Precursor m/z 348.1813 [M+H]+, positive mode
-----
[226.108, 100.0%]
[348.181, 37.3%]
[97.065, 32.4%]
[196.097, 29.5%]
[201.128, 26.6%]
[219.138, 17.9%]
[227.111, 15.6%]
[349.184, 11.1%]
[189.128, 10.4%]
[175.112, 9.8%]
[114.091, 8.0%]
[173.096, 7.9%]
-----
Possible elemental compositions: C16H26FNO6 (-1.1 ppm), C20H21N5O (-1.7 ppm), C19H25NO5 (+2.2 ppm), C9H26FN7O4S (-3.1 ppm), C17H30FNOS2 (-3.6 ppm); 40 CHNOPSFCl formulas within 10 ppm. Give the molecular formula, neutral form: C19H25NO5. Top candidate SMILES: COc1ccc(C)cc1C1(CNC(=O)C2CC2C(=O)O)CCOCC1. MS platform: Bruker timsTOF Pro 2. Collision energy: 20 eV. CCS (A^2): 183.1.
